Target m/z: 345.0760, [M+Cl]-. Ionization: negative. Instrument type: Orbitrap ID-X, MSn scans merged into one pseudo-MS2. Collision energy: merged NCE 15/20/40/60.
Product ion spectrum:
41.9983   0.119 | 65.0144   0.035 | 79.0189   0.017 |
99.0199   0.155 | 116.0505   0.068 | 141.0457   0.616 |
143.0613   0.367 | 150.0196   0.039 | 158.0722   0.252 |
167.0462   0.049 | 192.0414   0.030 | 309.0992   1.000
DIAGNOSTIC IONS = 41.9983 = cyanate
FORMULA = C16H14N4O3
GROUPS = amide; benzene ring; indole; furan
SMILES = O=C(CNC(=O)c1ccco1)NN=Cc1c[nH]c2ccccc12
